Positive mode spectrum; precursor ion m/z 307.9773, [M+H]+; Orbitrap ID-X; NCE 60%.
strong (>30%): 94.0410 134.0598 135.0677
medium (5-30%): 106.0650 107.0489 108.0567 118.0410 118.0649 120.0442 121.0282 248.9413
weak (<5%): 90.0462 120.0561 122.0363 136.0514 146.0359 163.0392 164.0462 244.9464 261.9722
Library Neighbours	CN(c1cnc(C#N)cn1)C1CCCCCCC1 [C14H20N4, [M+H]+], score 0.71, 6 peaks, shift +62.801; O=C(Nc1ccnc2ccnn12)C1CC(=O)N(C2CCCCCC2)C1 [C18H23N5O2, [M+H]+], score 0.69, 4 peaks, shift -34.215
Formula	C9H10INO3
Diagnostic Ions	107.0489 = hydroxybenzyl
Np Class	Amino acids and Peptides / Small peptides / Aminoacids
Smiles	NC(Cc1ccc(O)c(I)c1)C(=O)O
Name	3-Iodo-L-tyrosine
